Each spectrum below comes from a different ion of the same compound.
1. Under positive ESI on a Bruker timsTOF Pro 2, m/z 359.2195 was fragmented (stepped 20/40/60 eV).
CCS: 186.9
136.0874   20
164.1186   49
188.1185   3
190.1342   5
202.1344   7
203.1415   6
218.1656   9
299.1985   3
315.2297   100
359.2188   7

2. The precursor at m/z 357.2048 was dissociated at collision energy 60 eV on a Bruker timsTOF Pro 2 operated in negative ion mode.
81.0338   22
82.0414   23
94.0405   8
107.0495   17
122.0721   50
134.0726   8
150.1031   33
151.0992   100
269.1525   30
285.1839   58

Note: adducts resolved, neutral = 358.2122 from 359.2195 as [M+H]+, 358.2121 from 357.2048 as [M-H]-.
Q: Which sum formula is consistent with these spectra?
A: C18H26N6O2
Q: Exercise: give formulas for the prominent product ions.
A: from the [M+H]+ precursor, 315.2297 C17H27N6+; 218.1656 C13H20N3+; 202.1344 C12H16N3+; 164.1186 C9H14N3+; 136.0874 C7H10N3+
Q: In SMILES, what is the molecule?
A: CCn1cnnc1C1CCCN(c2cc(C(C)(C)C)nc(C(=O)O)n2)C1
Q: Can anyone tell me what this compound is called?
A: 4-tert-butyl-6-[3-(4-ethyl-4H-1,2,4-triazol-3-yl)piperidin-1-yl]pyrimidine-2-carboxylic acid
